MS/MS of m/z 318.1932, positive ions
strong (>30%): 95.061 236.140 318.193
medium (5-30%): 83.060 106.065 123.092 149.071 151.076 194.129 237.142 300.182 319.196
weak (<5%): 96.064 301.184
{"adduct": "[M+H]+", "formula": "C16H23N5O2", "fragments": "236.140 C12H18N3O2+; 123.092 C7H11N2+; 95.061 C5H7N2+", "smiles": "Cn1ccnc1CN1CCCC(O)(Cc2nc(C3CC3)no2)C1", "name": "3-[(3-cyclopropyl-1,2,4-oxadiazol-5-yl)methyl]-1-[(1-methyl-1H-imidazol-2-yl)methyl]piperidin-3-ol", "instrument": "Bruker timsTOF Pro 2", "collision_energy": "20 eV", "ccs": "176.8"}
